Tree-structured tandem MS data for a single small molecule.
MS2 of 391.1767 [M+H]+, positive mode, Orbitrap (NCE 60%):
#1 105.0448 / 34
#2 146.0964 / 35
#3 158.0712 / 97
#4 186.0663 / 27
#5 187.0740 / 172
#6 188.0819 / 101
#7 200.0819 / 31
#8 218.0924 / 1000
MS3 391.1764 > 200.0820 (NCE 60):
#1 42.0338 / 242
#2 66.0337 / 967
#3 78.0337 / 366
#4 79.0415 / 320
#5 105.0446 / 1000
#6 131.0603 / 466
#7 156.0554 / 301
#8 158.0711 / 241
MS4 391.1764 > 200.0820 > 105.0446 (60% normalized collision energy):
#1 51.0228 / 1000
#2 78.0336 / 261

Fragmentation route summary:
C22H23N4O3+ -(C11H13NO2)-> C11H10N3O+ -(C5H5NO)-> C6H5N2+
Q: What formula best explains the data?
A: C22H22N4O3
Q: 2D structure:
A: COCc1cc(=O)n(CC(=O)Nc2ccc3c(c2)CCC3)c(-c2ccncc2)n1
